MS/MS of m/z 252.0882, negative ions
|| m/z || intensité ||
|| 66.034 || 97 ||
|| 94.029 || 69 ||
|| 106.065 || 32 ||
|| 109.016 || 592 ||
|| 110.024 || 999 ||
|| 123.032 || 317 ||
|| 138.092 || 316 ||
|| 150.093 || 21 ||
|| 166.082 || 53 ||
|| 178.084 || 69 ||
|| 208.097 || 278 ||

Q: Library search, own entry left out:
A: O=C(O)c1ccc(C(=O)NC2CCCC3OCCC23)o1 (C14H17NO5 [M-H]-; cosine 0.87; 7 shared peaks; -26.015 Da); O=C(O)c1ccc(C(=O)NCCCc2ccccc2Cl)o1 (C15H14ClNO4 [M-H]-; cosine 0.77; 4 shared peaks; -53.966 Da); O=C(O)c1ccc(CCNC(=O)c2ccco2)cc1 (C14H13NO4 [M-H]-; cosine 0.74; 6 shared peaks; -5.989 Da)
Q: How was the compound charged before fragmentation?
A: [M-H]-
Q: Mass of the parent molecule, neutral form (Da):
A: 253.0950
Q: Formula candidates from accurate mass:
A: C12H15NO5 (+1.8 ppm), C9H16FNO6 (-2.7 ppm), C10H20FNOS2 (-6.2 ppm); 10 CHNOPSFCl formulas within 10 ppm
Q: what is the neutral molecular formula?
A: C12H15NO5
Q: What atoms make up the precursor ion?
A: C12H14NO5-
Q: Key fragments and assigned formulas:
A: 208.097 C11H14NO3-, 138.092 C8H12NO-, 123.032 C6H5NO2-, 110.024 C5H4NO2-, 106.065 C7H8N-, 94.029 C5H4NO-, 66.034 C4H4N-
Q: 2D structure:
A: O=C(O)c1ccc(C(=O)NCC2CCCOC2)o1
Q: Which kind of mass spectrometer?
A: Bruker timsTOF Pro 2
Q: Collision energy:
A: 40 eV
Q: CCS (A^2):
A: 168.2
